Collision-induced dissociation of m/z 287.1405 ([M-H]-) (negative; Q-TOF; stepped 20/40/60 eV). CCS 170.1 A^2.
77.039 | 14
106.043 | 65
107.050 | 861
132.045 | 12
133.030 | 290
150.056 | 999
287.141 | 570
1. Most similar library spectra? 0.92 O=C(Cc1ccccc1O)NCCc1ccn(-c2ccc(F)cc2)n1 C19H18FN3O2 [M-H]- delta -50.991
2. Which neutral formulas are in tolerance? C7H22FN6O3P (+0.9 ppm), C16H20N2O3 (+1.3 ppm), C16H20F4 (-8.1 ppm), C14H19F3N2O (+9.8 ppm); 20 CHNOPSFCl formulas within 10 ppm
3. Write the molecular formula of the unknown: C16H20N2O3
4. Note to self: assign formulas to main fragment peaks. 150.056 C8H8NO2-, 133.030 C8H5O2-, 107.050 C7H7O-, 106.043 C7H6O-
5. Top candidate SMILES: CC1CC1N1CC(NC(=O)Cc2ccccc2O)CC1=O
